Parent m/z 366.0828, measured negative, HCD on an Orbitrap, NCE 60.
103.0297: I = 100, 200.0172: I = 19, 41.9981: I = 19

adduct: [M-H]-
formula: C18H14FN5OS
fragments: 200.0172 C11H6NOS-, 103.0297 C6H3N2-, 41.9981 CNO-
rdbe: 14
class: Benzene and substituted derivatives / Anilides
groups: amide, nitrile, thioether, benzene ring, pyridine, aryl fluoride
smiles: CC1(c2cc(NC(=O)c3ccc(C#N)cn3)ccc2F)C=CSC(N)=N1
name: Atabecestat
